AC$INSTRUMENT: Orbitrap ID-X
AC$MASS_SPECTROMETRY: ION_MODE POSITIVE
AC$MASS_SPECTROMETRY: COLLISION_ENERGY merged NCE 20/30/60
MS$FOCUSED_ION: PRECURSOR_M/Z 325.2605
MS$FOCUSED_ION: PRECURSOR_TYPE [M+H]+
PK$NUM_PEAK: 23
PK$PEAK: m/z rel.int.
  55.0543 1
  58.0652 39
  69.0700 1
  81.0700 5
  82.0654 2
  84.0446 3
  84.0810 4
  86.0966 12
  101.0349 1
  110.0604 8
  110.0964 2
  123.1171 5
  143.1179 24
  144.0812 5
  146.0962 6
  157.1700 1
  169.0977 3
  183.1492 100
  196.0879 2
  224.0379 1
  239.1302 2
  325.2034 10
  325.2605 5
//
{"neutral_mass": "324.2525", "formula": "C17H32N4O2", "rdbe": "4", "smiles": "CC1(C)CC(NC(=O)NCC(=O)N2CCCCC2)CC(C)(C)N1"}
